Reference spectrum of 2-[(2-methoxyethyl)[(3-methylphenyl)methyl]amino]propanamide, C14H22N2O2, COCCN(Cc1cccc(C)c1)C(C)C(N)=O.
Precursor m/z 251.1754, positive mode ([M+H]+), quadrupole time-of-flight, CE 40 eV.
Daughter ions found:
77.039, 10;
79.054, 9;
103.055, 6;
105.070, 100
